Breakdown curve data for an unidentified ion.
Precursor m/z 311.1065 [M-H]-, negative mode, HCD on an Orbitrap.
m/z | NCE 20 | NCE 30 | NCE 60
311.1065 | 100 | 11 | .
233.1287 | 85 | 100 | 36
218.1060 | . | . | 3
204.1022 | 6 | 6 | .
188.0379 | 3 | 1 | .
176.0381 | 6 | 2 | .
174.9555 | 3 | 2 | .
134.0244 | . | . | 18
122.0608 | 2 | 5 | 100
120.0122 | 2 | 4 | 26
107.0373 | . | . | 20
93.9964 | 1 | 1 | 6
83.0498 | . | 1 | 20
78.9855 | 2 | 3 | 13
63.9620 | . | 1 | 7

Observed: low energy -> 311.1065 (C14H19N2O4S-) base peak; high energy -> 122.0608 (C7H8NO-) base peak.
Which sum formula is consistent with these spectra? C14H20N2O4S. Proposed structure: COc1ccccc1NC(=O)C1CCCN(S(C)(=O)=O)C1.
